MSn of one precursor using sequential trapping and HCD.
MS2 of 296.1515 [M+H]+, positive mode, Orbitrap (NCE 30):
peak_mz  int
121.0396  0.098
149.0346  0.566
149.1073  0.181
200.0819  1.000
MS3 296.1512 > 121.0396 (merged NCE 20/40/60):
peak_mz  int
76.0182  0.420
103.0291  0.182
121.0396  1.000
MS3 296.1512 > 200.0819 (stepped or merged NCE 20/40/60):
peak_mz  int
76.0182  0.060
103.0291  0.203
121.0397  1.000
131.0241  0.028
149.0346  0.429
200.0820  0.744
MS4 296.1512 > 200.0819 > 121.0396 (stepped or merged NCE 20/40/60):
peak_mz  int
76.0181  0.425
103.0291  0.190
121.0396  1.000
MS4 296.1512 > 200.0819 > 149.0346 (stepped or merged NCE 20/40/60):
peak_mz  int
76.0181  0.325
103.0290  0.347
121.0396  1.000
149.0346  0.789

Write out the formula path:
C16H18N5O+ -(C10H13N3)-> C6H5N2O+
C16H18N5O+ -(C5H8N2)-> C11H10N3O+ -(C5H5N)-> C6H5N2O+
Question: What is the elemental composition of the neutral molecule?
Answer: C16H17N5O
Question: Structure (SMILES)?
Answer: n1[nH]c(C)c(C2CCCN2C(=O)c2ccc(C#N)cn2)c1C
